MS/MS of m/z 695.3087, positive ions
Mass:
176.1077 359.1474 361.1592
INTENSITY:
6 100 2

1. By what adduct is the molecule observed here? [2M+Na]+
2. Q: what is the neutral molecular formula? C19H20N4O2
3. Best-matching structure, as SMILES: O=C(NCc1ccccc1N1CCOCC1)c1cn2ccccc2n1
4. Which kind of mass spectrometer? Bruker timsTOF Pro 2
5. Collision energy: 60 eV
6. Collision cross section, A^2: 270.6
